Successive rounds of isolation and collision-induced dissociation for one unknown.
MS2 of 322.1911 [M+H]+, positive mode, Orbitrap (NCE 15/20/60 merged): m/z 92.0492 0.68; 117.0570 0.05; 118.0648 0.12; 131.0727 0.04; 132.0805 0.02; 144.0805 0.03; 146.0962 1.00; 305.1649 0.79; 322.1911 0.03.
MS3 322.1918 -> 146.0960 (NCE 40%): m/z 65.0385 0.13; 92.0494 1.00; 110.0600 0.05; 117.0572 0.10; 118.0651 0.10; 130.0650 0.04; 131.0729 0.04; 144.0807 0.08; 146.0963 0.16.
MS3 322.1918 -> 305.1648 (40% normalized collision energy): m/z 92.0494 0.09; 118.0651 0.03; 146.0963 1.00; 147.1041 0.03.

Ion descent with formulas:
C20H24N3O+ -(C10H12N2O)-> C10H12N+
C20H24N3O+ -(H3N)-> C20H21N2O+
FORMULA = C20H23N3O
SMILES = NC1c2ccccc2CC1NC(=O)C1(c2cccnc2)CCCC1
NAME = N-[(1R,2R)-1-amino-2,3-dihydro-1H-inden-2-yl]-1-(pyridin-3-yl)cyclopentane-1-carboxamide
